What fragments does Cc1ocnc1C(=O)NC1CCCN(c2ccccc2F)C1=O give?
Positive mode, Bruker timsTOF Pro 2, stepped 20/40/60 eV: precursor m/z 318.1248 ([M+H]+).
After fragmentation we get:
95.030=5
110.024=20
122.041=24
124.056=11
162.072=3
164.088=100
192.082=5
300.114=17
318.125=38
CCS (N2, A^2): 169.4
